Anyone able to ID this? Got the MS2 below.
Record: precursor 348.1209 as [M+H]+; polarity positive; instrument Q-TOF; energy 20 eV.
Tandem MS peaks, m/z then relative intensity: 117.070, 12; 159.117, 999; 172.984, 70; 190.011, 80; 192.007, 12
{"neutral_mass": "347.1126", "precursor_ion": "C17H22N3OS2+", "formula": "C17H21N3OS2", "smiles": "CC(Sc1nncs1)C(=O)NC(C)c1ccc2c(c1)CCCC2"}
